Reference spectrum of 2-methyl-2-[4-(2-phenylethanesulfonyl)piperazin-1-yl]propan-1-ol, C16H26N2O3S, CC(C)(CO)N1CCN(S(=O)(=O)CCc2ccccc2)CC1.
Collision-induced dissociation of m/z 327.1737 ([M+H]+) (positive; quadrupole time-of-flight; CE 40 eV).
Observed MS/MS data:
105.0703 100 C8H9+
255.1169 6 C12H19N2O2S+
103.0547 5 C8H7+
191.1545 5
79.0544 5 C6H7+
85.0764 4 C4H9N2+
77.0392 3 C6H5+
86.0838 2 C4H10N2+
Collision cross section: 176.8
